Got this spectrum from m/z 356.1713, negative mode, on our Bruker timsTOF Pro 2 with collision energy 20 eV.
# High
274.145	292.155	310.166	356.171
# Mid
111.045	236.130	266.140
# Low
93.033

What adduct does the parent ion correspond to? [M+HCOO]-. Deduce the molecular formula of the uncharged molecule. C16H25NO5. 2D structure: CC1(C)C(NC(=O)C2=CC(O)C(O)C(O)C2)C2CCCOC21.
